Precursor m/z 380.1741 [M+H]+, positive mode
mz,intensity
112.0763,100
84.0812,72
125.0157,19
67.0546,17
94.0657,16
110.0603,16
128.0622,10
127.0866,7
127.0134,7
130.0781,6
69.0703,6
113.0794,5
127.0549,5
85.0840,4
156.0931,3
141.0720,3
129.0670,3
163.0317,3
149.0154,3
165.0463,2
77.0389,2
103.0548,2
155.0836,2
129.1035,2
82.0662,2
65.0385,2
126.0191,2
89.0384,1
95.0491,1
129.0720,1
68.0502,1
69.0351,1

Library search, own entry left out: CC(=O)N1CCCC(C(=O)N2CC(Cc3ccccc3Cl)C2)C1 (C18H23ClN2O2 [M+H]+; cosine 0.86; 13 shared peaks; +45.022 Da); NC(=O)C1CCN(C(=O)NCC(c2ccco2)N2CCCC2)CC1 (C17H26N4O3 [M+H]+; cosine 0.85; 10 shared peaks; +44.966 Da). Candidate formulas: C12H25F4N5O2S (+0.8 ppm), C15H27FN3O5P (-1.1 ppm), C19H26ClN3O3 (+1.5 ppm), C17H25N5O3S (-2.6 ppm), C15H22ClN9O (+8.5 ppm); 80 CHNOPSFCl formulas within 10 ppm. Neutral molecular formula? C19H26ClN3O3. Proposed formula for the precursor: C19H27ClN3O3+. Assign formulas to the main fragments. 128.0622 C10H8+, 127.0866 C6H11N2O+, 125.0157 C7H6Cl+, 112.0763 C6H10NO+, 110.0603 C6H8NO+, 94.0657 C6H8N+, 84.0812 C5H10N+, 67.0546 C5H7+. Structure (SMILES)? NC(=O)C1CCN(C(=O)NCC2(c3cccc(Cl)c3)CCOCC2)CC1. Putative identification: N1-{[4-(3-chlorophenyl)oxan-4-yl]methyl}piperidine-1,4-dicarboxamide. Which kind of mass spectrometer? Bruker timsTOF Pro 2. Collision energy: 60 eV. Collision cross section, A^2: 185.4.
